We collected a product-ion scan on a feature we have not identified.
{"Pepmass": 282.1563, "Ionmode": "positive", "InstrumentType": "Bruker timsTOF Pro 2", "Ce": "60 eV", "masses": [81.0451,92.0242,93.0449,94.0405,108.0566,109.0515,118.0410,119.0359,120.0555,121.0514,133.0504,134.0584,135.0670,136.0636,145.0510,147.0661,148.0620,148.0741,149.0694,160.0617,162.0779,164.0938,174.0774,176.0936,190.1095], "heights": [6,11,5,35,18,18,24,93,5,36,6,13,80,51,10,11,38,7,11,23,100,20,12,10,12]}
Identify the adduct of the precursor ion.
[M+H]+
Predicted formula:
C12H19N5O3
SMILES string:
CCN(CCO)c1ncnc2c1ncn2CC(O)CO
What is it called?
3-{6-[ethyl(2-hydroxyethyl)amino]-9H-purin-9-yl}propane-1,2-diol
